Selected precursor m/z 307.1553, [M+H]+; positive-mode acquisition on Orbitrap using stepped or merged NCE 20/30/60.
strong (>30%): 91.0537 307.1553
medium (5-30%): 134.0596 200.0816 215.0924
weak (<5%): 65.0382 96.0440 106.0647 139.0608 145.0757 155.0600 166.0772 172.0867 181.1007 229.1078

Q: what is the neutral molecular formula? C18H18N4O. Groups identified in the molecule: aniline nitrogen, benzene ring, pyrimidine. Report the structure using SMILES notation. Nc1cc(=O)nc(N(Cc2ccccc2)Cc2ccccc2)[nH]1.
